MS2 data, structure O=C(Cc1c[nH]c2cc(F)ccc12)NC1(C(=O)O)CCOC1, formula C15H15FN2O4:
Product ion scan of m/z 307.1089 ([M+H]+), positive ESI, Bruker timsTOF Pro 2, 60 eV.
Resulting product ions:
big peaks: m/z 148.0563 123.0557
mid-size peaks: m/z 128.0504 101.0384 146.0402
small peaks: m/z 121.0455 86.0598 82.0301
